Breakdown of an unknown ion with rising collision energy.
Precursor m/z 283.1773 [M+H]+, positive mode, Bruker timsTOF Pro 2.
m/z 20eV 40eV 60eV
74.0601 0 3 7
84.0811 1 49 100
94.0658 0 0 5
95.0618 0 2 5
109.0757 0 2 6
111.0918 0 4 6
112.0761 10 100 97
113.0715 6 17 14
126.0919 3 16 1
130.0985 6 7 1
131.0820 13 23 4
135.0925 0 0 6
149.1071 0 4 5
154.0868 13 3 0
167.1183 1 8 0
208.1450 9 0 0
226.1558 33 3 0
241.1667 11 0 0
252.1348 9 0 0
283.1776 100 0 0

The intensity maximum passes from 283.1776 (C13H23N4O3+) at low energy to 84.0811 (C5H10N+) at high energy.
1. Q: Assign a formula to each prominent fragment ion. 241.1667 C11H21N4O2+, 226.1558 C11H20N3O2+, 154.0868 C8H12NO2+, 126.0919 C7H12NO+, 113.0715 C5H9N2O+, 112.0761 C6H10NO+, 84.0811 C5H10N+
2. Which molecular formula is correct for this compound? C13H22N4O3
3. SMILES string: CNC(=O)NC1CN(C(=O)C2CCCN(C(C)=O)C2)C1
4. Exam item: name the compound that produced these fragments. 1-[1-(1-acetylpiperidine-3-carbonyl)azetidin-3-yl]-3-methylurea
